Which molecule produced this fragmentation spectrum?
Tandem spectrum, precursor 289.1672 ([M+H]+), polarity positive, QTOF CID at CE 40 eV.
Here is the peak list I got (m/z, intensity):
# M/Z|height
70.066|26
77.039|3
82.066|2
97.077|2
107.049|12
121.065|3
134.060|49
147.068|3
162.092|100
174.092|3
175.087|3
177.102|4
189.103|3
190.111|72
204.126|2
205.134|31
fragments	205.134 C12H17N2O+; 190.111 C11H14N2O+; 162.092 C10H12NO+; 134.060 C8H8NO+; 70.066 C4H8N+
diagnostic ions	77.039 = phenyl
formula	C15H20N4O2
rdbe	8
groups	methoxy, tertiary amine, aniline nitrogen, benzene ring, piperazine
smiles	COc1cccc(N2CCN(Cc3nnc(C)o3)CC2)c1
